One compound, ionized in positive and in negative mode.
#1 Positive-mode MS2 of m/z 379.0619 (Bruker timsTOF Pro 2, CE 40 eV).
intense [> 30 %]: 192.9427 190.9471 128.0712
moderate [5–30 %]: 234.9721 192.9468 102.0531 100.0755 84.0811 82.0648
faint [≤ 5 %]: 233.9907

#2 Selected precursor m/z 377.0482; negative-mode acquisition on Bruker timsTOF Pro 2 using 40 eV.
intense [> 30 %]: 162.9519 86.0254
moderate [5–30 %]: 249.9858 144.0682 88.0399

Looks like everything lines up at 378.0546 from 379.0619 as [M+H]+; 378.0555 from 377.0482 as [M-H]- neutral.
1. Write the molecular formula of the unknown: C15H17Cl2FN2O4
2. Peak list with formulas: from the [M+H]+ precursor, 234.9721 C9H6Cl2FO2+, 190.9471 C7H2Cl2FO+, 128.0712 C6H10NO2+, 100.0755 C5H10NO+, 84.0811 C5H10N+
3. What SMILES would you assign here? CN(CC(=O)O)CC1CN(C(=O)c2cc(F)c(Cl)cc2Cl)CCO1
